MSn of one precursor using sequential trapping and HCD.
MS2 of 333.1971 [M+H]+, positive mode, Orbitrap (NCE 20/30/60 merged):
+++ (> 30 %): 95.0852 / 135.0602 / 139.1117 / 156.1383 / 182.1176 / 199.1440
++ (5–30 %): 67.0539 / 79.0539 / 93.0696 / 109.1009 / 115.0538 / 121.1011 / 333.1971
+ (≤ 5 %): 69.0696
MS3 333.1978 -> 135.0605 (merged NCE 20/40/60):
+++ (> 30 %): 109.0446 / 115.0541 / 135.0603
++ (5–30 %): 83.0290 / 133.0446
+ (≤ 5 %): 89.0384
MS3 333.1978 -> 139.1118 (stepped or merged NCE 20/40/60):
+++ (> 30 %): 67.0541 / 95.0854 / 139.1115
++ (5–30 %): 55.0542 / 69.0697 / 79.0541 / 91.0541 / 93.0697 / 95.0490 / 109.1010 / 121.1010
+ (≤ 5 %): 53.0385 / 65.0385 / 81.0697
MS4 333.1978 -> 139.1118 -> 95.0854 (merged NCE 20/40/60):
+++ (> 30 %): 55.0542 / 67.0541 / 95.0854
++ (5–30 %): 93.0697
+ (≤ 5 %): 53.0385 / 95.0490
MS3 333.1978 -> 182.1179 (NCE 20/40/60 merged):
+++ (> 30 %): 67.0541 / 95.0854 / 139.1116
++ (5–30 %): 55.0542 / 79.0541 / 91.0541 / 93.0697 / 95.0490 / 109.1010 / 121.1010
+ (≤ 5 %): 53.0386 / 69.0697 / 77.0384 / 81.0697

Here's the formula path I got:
C19H26FN2O2+ -(C10H18N2O2)-> C9H8F+
C19H26FN2O2+ -(C10H11FN2O)-> C9H15O+ -(C2H4O)-> C7H11+
C19H26FN2O2+ -(C9H10FN)-> C10H16NO2+
- Identify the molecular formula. C19H25FN2O2
- What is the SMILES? O=C(NC1CCc2c(F)cccc21)NC1CCCC12CCOCC2
